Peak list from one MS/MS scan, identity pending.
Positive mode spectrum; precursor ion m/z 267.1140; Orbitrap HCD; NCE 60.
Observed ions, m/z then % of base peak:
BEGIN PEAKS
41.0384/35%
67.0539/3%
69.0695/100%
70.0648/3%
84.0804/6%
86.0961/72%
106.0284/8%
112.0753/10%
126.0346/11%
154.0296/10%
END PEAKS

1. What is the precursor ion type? [M+H]+
2. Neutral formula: C13H15FN2O3
3. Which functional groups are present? carboxylic acid, urea, benzene ring, piperidine, aryl fluoride
4. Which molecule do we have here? 3-fluoro-4-[(piperidine-1-carbonyl)amino]benzoic acid
5. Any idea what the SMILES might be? O=C(O)c1ccc(NC(=O)N2CCCCC2)c(F)c1
